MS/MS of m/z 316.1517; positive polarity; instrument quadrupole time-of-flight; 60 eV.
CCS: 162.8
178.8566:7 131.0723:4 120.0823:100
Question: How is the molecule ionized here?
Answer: [M+H]+
Question: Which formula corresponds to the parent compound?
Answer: C16H20F3NO2
Question: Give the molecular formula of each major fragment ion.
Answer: 131.0723 C9H9N+
Question: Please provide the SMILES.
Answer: O=C(Nc1ccc(CCO)cc1)C1CCCCC1C(F)(F)F
